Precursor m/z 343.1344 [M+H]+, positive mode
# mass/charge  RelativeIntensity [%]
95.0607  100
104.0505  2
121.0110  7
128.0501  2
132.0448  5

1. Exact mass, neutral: 342.1263
2. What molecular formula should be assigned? C16H18N6OS
3. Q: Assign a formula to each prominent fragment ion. 95.0607 C5H7N2+
4. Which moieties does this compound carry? amide, tertiary amine, benzene ring, imidazole
5. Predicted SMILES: CN(Cc1nnc(C(=O)Nc2ccccc2)s1)Cc1nccn1C
6. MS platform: Bruker timsTOF Pro 2
7. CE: 60 eV
8. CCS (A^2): 186.1
